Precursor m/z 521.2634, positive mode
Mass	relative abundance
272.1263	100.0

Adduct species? [2M+Na]+
Best-fit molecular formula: C14H19NO3
Which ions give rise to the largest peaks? 272.1263 C14H19NNaO3+
Which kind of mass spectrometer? Bruker timsTOF Pro 2
Collision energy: 20 eV
CCS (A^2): 233.2
